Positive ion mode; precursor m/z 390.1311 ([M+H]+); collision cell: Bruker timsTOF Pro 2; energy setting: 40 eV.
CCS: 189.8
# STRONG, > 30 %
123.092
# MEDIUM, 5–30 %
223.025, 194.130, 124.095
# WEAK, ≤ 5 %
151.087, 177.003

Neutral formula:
C16H19ClF3N5O
Peak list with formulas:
223.025 C8H7ClF3N2+, 194.130 C10H16N3O+, 151.087 C8H11N2O+
What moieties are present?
amide, pyridine, pyrazole, trifluoromethyl, aryl chloride
Annotated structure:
Cc1nn(C)c(C)c1CC(=O)NCCNc1ncc(C(F)(F)F)cc1Cl
What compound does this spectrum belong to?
N-(2-{[3-chloro-5-(trifluoromethyl)pyridin-2-yl]amino}ethyl)-2-(1,3,5-trimethyl-1H-pyrazol-4-yl)acetamide
